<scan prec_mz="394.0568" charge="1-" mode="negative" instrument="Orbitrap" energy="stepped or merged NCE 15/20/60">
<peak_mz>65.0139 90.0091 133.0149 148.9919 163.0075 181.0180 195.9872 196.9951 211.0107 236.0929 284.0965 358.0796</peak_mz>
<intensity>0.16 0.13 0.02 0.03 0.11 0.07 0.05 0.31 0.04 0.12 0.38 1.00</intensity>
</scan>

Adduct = [M+Cl]-
Formula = C16H17N5OS2
Groups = amide, aniline nitrogen, nitrile, thioether, benzene ring, pyrimidine
Smiles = c1(SCC(=O)Nc2c(C)cccc2C)nc(N)nc(SC)c1C#N
